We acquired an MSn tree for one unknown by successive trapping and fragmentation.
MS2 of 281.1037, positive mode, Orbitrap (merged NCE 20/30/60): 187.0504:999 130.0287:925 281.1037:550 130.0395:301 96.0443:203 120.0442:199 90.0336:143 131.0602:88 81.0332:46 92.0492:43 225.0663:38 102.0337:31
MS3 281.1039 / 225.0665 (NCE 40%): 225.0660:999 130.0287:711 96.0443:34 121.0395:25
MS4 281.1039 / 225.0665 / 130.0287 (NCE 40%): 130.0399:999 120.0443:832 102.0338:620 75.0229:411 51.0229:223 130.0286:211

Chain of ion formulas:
C15H13N4O2+, minus C2H4N2 gives C13H9N2O2+, minus C5H5NO gives C8H4NO+
Adduct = [M+H]+
Formula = C15H12N4O2
Smiles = Cc1noc(-c2ccccc2C(=O)Nc2ccncc2)n1
